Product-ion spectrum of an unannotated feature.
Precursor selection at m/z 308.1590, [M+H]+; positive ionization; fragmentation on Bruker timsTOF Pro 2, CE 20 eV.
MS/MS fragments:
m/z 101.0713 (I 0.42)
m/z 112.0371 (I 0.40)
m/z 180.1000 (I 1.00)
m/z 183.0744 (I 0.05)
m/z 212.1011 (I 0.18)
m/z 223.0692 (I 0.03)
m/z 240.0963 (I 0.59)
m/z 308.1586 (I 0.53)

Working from [M+H]+: M = 308.1590 - 1.0073 = 307.1517 Da.
20 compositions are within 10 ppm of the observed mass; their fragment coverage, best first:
C13H20F3N3O2 +3.1 ppm, 100%
C11H17N9O2 +3.9 ppm, 100%
C15H21N3O4 -4.8 ppm, 100%
Fragment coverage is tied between C13H20F3N3O2 and C11H17N9O2; the assignment is C13H20F3N3O2 (+3.1 ppm, RDBE 4).
Working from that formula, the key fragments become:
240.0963 C8H13F3N3O2+, loss of C5H8
223.0692 C8H10F3N2O2+, loss of C5H11N
212.1011 C7H13F3N3O+, loss of C6H8O
183.0744 C6H10F3N2O+, loss of C7H11NO
180.1000 C8H13F3N+, loss of C5H8N2O2
112.0371 C3H5F3N+, loss of C10H16N2O2
101.0713 C4H9N2O+, loss of C9H12F3NO
The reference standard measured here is 4-{2-[(cyclobutylmethyl)(2,2,2-trifluoroethyl)amino]acetyl}piperazin-2-one, C13H20F3N3O2, O=C1CN(C(=O)CN(CC2CCC2)CC(F)(F)F)CCN1.
